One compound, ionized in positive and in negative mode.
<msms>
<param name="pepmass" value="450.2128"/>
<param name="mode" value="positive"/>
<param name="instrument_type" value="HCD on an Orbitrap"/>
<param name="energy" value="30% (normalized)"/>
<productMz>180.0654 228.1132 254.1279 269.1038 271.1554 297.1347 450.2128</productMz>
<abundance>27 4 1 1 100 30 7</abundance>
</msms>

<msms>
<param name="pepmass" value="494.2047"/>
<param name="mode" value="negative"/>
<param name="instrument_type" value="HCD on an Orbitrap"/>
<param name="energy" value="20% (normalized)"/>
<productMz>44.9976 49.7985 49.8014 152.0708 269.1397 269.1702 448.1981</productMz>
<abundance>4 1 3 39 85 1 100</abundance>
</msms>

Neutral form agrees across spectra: 449.2055 from 450.2128 as [M+H]+; 449.2065 from 494.2047 as [M+HCOO]-.
Q: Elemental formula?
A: C24H27N5O4
Q: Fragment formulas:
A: from the [M+HCOO]- precursor, 448.1981 C24H26N5O4-
Q: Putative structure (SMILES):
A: COc1ccc(-c2ccc(N3CCN(C(=O)Nc4cc(OC)cc(OC)c4)CC3)nn2)cc1
